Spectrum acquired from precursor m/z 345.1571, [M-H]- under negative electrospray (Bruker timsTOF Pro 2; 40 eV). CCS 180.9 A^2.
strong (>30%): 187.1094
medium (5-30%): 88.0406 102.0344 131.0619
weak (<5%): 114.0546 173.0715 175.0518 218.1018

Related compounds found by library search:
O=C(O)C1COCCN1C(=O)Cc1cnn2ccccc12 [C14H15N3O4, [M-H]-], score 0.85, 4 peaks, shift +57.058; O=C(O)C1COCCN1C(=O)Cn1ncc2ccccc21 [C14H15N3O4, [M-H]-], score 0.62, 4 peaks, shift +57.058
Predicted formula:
C17H22N4O4
Note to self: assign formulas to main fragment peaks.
187.1094 C8H15N2O3-, 131.0619 C8H7N2-, 102.0344 C7H4N-, 88.0406 C3H6NO2-
Q: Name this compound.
2-[({4-[2-(1H-indazol-1-yl)acetyl]morpholin-2-yl}methyl)(methyl)amino]acetic acid
Q: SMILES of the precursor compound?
CN(CC(=O)O)CC1CN(C(=O)Cn2ncc3ccccc32)CCO1
